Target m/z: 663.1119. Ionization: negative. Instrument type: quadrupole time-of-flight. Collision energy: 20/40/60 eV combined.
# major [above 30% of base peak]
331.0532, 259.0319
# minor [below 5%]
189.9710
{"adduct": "[2M-H]-", "formula": "C13H17ClN2O4S", "smiles": "O=C(O)CCN1CCN(S(=O)(=O)c2ccccc2Cl)CC1"}
